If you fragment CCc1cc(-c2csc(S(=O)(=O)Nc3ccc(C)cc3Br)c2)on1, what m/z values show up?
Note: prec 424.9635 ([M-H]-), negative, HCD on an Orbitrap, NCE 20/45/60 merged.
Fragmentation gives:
+++ > 30 % | 78.9185 424.9639 178.0329
++ 5–30 % | 182.9684 120.9986 150.0015 177.0252 183.9765 122.9906 148.9938 246.9308 82.9957 122.0066
+ ≤ 5 % | 107.9909 121.9828 213.9641 166.0329 136.9937 369.9226 252.0366
